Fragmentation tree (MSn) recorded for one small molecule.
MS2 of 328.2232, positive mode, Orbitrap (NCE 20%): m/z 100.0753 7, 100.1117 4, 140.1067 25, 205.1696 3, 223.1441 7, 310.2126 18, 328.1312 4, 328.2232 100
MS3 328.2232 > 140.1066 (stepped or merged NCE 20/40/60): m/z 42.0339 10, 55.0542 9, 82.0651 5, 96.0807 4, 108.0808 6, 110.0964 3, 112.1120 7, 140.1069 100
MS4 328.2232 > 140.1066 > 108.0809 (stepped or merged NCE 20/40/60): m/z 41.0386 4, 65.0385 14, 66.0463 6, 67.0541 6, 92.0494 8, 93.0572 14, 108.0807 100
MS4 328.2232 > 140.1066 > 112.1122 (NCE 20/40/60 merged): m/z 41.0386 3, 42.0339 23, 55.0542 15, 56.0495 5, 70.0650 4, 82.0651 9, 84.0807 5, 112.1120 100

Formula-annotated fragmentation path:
C16H30N3O4+ -(C8H16N2O3)-> C8H14NO+ -(CH4O)-> C7H10N+
C16H30N3O4+ -(C8H16N2O3)-> C8H14NO+ -(CO)-> C7H14N+
1. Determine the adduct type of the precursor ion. [M+H]+
2. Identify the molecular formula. C16H29N3O4
3. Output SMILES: CC1CCN(C(=O)C(=O)NCC(C)(O)CN2CCOCC2)CC1
